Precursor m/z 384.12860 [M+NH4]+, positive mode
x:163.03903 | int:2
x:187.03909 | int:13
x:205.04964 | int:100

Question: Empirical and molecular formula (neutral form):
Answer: C17H18O9
Question: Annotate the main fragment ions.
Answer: 205.04964 C11H9O4+, 187.03909 C11H7O3+
Question: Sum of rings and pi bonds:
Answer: 9
Question: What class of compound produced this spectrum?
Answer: Organic oxygen compounds > Organooxygen compounds > Carbohydrates and carbohydrate conjugates
Question: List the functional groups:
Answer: carboxylic acid, alcohol, glycoside, benzene ring, furan
Question: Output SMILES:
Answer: O=C(O)C=Cc1ccc2occc2c1OC1OC(CO)C(O)C(O)C1O
Question: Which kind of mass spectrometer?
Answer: Orbitrap ID-X
Question: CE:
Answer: NCE 15%
